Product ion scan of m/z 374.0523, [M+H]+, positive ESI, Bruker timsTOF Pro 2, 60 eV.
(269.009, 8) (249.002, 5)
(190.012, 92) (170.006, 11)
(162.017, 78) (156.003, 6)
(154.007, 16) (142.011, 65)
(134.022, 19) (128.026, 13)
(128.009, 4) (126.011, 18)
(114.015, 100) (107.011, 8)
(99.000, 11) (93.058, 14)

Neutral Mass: 373.0441
Formula: C15H11ClF3N3O3
Rdbe: 10
Name: N-[4-chloro-3-(methylcarbamoyl)phenyl]-2-oxo-6-(trifluoromethyl)-1,2-dihydropyridine-3-carboxamide
Smiles: CNC(=O)c1cc(NC(=O)c2ccc(C(F)(F)F)[nH]c2=O)ccc1Cl
